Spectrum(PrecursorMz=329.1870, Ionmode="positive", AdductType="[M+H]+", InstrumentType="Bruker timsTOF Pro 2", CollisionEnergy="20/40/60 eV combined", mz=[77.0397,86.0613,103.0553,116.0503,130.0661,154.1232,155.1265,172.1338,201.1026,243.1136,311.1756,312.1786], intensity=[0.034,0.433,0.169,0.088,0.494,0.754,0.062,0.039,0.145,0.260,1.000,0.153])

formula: C19H24N2O3
smiles: N#Cc1ccc(CCC(=O)N2CCOCC2C2CCCC2O)cc1
